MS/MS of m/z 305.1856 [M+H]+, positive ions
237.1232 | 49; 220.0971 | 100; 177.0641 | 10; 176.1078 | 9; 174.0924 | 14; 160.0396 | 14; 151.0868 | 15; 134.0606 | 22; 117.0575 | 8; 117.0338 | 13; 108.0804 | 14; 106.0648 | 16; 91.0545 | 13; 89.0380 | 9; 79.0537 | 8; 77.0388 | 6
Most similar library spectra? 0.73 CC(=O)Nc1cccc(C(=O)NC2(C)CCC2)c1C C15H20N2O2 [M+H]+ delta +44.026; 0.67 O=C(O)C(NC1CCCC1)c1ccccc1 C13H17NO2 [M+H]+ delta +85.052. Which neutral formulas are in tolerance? C17H24N2O3 (-1.2 ppm), C15H29O4P (-6.6 ppm), C13H20N8O (+7.6 ppm), C13H28N4S2 (+9.2 ppm); 15 CHNOPSFCl formulas within 10 ppm. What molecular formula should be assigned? C17H24N2O3. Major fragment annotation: 237.1232 C12H17N2O3+, 220.0971 C12H14NO3+, 134.0606 C8H8NO+. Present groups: amide, benzene ring. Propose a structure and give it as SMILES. CCC(OC1CCCC1)C(=O)Nc1cc(C(N)=O)ccc1C. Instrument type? Bruker timsTOF Pro 2. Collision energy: 20/40/60 eV combined. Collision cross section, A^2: 181.3.
